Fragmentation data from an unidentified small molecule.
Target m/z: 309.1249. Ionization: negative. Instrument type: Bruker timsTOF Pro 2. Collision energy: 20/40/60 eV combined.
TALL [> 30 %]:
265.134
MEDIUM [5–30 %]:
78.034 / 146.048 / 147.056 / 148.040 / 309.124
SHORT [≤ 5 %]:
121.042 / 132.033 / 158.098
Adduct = [M-H]-
Fragments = 265.134 C17H17N2O-; 147.056 C8H7N2O-; 146.048 C8H6N2O-
Formula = C18H18N2O3
Smiles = c1(CC(O)Cc2ccccc2)nc(-c2ccc(O)c(C)c2)no1
